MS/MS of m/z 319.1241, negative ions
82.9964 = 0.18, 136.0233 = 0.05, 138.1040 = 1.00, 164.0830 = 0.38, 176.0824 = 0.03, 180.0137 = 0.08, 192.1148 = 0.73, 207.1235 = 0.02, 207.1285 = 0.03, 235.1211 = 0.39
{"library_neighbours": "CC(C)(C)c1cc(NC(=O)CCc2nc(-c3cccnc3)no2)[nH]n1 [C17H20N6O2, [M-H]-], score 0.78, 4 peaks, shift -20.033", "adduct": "[M-H]-", "neutral_mass": "320.1307", "formula": "C15H20N4O2S", "smiles": "CC(NC(=O)c1cccs1)C(=O)Nc1cc(C(C)(C)C)n[nH]1", "name": "N-(3-tert-butyl-1H-pyrazol-5-yl)-2-[(thiophen-2-yl)formamido]propanamide", "instrument": "Bruker timsTOF Pro 2", "collision_energy": "40 eV", "ccs": "185.0"}
